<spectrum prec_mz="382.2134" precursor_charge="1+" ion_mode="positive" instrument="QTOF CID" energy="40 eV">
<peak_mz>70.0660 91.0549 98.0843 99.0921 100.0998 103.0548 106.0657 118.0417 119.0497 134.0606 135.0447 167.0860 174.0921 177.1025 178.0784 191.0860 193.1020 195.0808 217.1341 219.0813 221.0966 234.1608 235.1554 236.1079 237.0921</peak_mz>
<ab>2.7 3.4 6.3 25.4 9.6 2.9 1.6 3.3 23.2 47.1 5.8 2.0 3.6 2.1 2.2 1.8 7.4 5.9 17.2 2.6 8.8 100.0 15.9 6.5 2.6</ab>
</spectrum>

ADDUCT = [M+H]+
FORMULA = C22H27N3O3
SMILES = CN1CCN(Cc2cccc(C(=O)NC(C)(C(=O)O)c3ccccc3)c2)CC1
